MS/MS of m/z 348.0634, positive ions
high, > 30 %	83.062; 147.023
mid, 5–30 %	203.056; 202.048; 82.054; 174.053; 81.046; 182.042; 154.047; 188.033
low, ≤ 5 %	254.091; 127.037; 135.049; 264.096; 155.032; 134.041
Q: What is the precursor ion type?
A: [M+H]+
Q: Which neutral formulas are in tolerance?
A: C13H12F3N3O3S (+2.8 ppm), C10H17Cl2F2N5S (+3.3 ppm), C14H13F3NO4P (+7.8 ppm), C13H10ClN7O3 (+7.9 ppm); 110 CHNOPSFCl formulas within 10 ppm
Q: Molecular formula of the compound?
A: C13H12F3N3O3S
Q: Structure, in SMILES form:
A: c1nc(S(=O)(=O)N2CCOc3c2cccc3C(F)(F)F)cn1C
Q: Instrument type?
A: Bruker timsTOF Pro 2
Q: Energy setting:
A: 40 eV
Q: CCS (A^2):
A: 167.3
